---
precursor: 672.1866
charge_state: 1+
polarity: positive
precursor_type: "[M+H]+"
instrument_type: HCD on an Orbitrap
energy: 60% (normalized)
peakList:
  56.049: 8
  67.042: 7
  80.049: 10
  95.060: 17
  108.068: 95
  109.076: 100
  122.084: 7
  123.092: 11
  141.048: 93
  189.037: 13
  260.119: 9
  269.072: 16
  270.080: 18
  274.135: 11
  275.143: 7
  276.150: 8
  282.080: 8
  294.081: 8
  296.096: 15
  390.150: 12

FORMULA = C35H34ClN5O3S2
SMILES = C1Sc2cc(c3ccccc3c2)OCCCc2c(C(=O)O)n(C)c3c(c(Cl)ccc23)-c2c(nn(C)c2C)CSCc2cc1n(C)n2
